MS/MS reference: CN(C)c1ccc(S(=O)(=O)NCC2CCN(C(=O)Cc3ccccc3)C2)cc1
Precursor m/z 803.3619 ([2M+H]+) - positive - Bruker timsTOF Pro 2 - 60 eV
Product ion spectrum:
| m/z | rel. int. | ion |
|---|---|---|
| 82.064 | 37 | C5H8N+ |
| 120.080 | 204 | C8H10N+ |
| 120.083 | 216 |  |
| 136.072 | 55 |  |
| 136.076 | 420 | C8H10NO+ |
| 184.044 | 999 | C8H10NO2S+ |
| 185.037 | 22 | C7H9N2O2S+ |
| 217.138 | 190 |  |
CCS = 287.4
